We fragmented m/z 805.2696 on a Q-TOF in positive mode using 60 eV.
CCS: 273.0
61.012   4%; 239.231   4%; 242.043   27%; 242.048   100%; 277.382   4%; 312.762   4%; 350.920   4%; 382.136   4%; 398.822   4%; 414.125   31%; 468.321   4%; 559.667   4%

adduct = [2M+Na]+
neutral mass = 391.1411
formula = C18H22ClN5O3
rdbe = 10
smiles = CN(C)CCN(CC(=O)O)C(=O)c1nc(C2CC2)n(-c2ccccc2Cl)n1
